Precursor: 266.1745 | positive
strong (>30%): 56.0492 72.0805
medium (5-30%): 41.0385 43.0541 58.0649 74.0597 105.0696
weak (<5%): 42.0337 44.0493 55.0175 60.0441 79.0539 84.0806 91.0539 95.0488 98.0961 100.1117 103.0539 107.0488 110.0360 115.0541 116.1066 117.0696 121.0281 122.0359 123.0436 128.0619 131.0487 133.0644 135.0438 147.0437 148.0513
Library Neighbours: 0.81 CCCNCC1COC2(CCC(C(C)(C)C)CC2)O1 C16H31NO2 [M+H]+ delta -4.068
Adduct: [M+H]+
Formula: C15H23NO3
Class: Benzenoids > Phenol ethers
Groups: alcohol, secondary amine, benzene ring
Smiles: C=CCOc1ccccc1OCC(O)CNC(C)C
Name: oxprenolol
Instrument: Orbitrap ID-X
Collision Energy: 60% (normalized)
